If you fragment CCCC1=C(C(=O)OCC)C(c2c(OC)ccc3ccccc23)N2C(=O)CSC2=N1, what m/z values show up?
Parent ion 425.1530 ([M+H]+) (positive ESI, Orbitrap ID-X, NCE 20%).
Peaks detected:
strong (>30%): 263.106 267.079 [C12H15N2O3S+] 309.148 [C20H21O3+] 379.111 [C21H19N2O3S+] 425.153 [C23H25N2O4S+]
medium (5-30%): 281.118 [C18H17O3+]
